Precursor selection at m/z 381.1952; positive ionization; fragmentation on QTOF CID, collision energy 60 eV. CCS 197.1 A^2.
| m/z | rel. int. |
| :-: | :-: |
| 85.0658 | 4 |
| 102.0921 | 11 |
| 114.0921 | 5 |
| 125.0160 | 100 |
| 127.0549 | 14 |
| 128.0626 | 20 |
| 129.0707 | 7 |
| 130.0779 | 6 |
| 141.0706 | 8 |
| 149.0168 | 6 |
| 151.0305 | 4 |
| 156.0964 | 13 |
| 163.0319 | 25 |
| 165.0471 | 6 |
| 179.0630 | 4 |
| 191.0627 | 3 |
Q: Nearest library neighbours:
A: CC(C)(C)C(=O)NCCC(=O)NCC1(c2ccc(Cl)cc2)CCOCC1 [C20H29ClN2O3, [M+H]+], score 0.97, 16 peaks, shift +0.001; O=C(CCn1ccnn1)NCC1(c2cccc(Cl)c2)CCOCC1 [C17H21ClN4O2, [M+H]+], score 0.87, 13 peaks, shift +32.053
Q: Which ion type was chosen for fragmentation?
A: [M+NH4]+
Q: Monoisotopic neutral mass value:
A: 363.1617
Q: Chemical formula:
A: C18H25N3O3S
Q: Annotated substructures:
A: methoxy, urea, benzene ring, thiazole
Q: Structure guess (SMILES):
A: COc1cc(C(C)NC(=O)N(C)Cc2cscn2)ccc1OC(C)C
